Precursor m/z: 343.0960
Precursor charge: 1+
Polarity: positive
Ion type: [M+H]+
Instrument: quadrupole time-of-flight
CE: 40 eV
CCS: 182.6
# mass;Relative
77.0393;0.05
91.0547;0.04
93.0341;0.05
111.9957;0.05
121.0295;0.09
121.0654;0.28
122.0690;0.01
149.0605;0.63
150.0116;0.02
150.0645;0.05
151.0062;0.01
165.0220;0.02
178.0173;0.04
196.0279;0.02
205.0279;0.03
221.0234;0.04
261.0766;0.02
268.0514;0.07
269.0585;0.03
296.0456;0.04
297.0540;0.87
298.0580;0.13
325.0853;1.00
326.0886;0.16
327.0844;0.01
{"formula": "C17H15ClN4O2", "name": "N-[1-(3-chloropyridin-2-yl)-1H-pyrazol-3-yl]-3-ethoxybenzamide", "smiles": "CCOc1cccc(C(=O)Nc2ccn(-c3ncccc3Cl)n2)c1"}
